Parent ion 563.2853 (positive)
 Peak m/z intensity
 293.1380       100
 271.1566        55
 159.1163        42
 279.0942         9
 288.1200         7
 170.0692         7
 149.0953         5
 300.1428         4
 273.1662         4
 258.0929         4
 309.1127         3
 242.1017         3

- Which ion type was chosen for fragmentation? [2M+Na]+
- Formula: C15H18N4O
- Annotate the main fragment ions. 293.1380 C15H18N4NaO+; 159.1163 C12H15+
- Name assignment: N-(4,4-dimethyl-1,2,3,4-tetrahydronaphthalen-1-yl)-1H-1,2,3-triazole-4-carboxamide
- Please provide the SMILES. CC1(C)CCC(NC(=O)c2c[nH]nn2)c2ccccc21
- Instrument: Bruker timsTOF Pro 2
- CE: stepped 20/40/60 eV
- Collision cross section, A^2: 235.3
